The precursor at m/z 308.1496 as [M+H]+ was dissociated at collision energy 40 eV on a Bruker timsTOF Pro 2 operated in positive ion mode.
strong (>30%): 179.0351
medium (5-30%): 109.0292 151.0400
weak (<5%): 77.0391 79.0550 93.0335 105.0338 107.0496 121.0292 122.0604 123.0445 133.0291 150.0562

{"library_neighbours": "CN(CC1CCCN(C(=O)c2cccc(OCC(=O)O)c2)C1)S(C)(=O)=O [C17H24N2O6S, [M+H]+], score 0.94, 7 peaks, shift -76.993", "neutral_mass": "307.1420", "candidate_formulas": "C12H17F4N5 (+1.0 ppm), C16H21NO5 (+1.1 ppm), C11H22ClF4N3 (-4.9 ppm), C14H18FN5O2 (-6.9 ppm), C16H22ClN3O (-9.2 ppm); 26 CHNOPSFCl formulas within 10 ppm", "formula": "C16H21NO5", "fragments": "179.0351 C9H7O4+, 151.0400 C8H7O3+, 109.0292 C6H5O2+", "smiles": "C(=O)(NCC1CCOC1(C)C)c1cccc(OCC(=O)O)c1", "name": "2-(3-{[(2,2-dimethyloxolan-3-yl)methyl]carbamoyl}phenoxy)acetic acid"}
